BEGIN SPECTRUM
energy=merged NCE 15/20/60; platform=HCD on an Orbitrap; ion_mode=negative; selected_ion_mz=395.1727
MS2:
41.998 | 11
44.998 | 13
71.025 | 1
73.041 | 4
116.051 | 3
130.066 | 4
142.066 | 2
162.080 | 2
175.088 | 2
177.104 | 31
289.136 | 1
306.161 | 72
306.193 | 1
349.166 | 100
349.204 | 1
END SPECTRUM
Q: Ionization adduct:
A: [M+HCOO]-
Q: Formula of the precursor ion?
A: C21H23N4O4-
Q: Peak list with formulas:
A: 349.166 C20H21N4O2-; 306.161 C19H20N3O-; 177.104 C10H13N2O-; 130.066 C9H8N-; 116.051 C8H6N-; 73.041 C2H5N2O-; 41.998 CNO-
Q: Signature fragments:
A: 41.998 = cyanate
Q: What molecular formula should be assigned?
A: C20H22N4O2
Q: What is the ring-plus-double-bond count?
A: 12
Q: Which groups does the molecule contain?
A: amide; urea; benzene ring; indole
Q: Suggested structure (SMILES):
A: CC(NC(=O)C(Cc1c[nH]c2ccccc12)NC(N)=O)c1ccccc1
